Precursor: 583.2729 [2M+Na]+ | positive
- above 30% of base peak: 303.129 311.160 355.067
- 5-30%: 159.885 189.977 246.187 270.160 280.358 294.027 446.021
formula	C14H20N2O4
instrument	Bruker timsTOF Pro 2
collision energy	40 eV
ccs	228.4
